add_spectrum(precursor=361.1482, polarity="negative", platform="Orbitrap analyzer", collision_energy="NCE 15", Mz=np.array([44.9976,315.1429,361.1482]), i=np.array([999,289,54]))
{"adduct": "[M+HCOO]-", "candidate_formulas": "C10H26FN4O2PS (+0.6 ppm), C13H23F3O5 (+0.8 ppm), C14H19F3N4O (-3.5 ppm); 19 CHNOPSFCl formulas within 5 ppm", "formula": "C14H19F3N4O", "groups": "amide, pyrrolidine, pyrimidine, trifluoromethyl", "smiles": "c1(N2CCC(C(=O)NC(C)(C)C)C2)cc(C(F)(F)F)ncn1"}
